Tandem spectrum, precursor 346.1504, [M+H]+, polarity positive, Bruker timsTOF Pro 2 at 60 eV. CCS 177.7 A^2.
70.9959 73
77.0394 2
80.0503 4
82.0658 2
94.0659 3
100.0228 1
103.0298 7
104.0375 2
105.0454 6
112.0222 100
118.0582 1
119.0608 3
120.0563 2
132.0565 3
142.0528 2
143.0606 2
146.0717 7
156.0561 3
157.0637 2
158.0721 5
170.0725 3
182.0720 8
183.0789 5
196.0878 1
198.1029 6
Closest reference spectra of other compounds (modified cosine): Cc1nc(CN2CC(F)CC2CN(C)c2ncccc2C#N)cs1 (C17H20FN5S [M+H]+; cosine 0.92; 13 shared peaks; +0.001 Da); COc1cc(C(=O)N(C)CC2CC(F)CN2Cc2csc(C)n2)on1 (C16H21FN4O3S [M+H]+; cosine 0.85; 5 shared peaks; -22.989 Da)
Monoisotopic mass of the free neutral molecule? 345.1423
Formula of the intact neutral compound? C17H20FN5S
What's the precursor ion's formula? C17H21FN5S+
Annotation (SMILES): Cc1nc(CN2CC(F)CC2CN(C)c2ccc(C#N)cn2)cs1
